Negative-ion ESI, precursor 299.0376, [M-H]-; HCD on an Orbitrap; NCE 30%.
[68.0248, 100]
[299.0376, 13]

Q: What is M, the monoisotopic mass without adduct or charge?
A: 300.0448
Q: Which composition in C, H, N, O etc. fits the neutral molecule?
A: C11H13ClN4O2S
Q: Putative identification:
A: 4-Chloro-N-(2-[1,2,4]triazol-1-yl-propyl)-benzenesulfonamide
Q: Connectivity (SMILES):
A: CC(CNS(=O)(=O)c1ccc(Cl)cc1)n1cncn1
